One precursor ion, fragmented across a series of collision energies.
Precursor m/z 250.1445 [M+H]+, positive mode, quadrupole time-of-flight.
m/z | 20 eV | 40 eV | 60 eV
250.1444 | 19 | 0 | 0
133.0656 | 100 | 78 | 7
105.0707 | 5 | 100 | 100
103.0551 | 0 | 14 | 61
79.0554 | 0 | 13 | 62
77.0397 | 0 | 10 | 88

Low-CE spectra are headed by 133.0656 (C9H9O+); high-CE spectra are headed by 105.0707 (C8H9+).
Assigned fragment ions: 133.0656 C9H9O+; 105.0707 C8H9+; 103.0551 C8H7+; 77.0397 C6H5+
What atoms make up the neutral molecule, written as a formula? C14H19NO3
Molecular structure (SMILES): Cc1cc(C)cc(C(=O)NCC2COCC2O)c1
